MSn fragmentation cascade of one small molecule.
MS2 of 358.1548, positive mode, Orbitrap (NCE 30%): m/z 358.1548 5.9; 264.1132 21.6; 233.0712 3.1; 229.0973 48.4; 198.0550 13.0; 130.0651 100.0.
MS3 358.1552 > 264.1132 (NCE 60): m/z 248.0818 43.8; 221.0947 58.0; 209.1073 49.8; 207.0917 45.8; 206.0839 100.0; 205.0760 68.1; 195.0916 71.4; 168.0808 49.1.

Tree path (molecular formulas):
C22H20N3O2+ -(C6H6O)-> C16H14N3O+
{"adduct": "[M+H]+", "formula": "C22H19N3O2", "smiles": "CN(Cc1cc2ccccc2[nH]1)C(=O)c1cnccc1Oc1ccccc1"}
